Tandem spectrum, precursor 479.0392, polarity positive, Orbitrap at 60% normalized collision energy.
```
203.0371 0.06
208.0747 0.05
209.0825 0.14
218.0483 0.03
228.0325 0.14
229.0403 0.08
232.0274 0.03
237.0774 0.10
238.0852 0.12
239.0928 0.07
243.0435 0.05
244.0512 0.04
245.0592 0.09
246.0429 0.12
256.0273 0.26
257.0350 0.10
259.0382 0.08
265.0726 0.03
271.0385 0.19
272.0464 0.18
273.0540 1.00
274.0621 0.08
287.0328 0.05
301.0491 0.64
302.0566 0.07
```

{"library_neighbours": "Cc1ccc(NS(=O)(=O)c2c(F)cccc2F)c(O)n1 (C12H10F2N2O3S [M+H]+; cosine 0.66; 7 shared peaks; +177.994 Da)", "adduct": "[M+H]+", "formula": "C20H13ClF2N4O4S", "fragments": "287.0328 C13H8ClN4O2+; 273.0540 C13H10ClN4O+; 265.0726 C14H9N4O2+; 259.0382 C12H8ClN4O+; 256.0273 C13H7ClN3O+; 246.0429 C12H9ClN3O+; 239.0928 C13H11N4O+; 237.0774 C13H9N4O+", "smiles": "COc1ncc(-c2ccc3ncc(Cl)c(=O)n3c2)cc1NS(=O)(=O)c1ccc(F)cc1F", "name": "PI3K/mTOR Inhibitor-2"}
